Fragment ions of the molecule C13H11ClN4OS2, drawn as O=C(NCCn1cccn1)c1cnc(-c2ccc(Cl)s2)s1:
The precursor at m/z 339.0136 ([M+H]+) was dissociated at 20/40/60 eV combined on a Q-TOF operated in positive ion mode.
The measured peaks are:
m/z 138.0666, ab 0.05
m/z 142.9595, ab 0.11
m/z 155.9674, ab 0.09
m/z 164.9709, ab 0.07
m/z 172.9285, ab 0.05
m/z 199.9396, ab 1.00
m/z 227.9344, ab 0.54
m/z 270.9765, ab 0.98
m/z 339.0134, ab 0.10
Collision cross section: 177.9
